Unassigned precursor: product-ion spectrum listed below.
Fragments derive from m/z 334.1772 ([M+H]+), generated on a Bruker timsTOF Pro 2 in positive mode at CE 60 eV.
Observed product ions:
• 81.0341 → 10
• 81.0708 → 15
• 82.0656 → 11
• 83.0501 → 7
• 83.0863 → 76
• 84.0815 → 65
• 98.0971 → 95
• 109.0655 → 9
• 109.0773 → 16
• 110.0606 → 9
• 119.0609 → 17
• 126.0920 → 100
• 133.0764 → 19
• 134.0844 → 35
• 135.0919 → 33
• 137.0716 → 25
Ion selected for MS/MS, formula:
C17H24N3O4+
Can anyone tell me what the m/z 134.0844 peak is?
C8H10N2+
If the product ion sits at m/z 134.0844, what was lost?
C9H14NO4
Characteristic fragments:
84.0815 = tetrahydropyridinium (piperidine type)
Top-ranked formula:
C17H23N3O4
Elucidated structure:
C1CCN(C(=O)C(=O)N2CCN(c3ccc(C)o3)C(=O)C2)CC1C
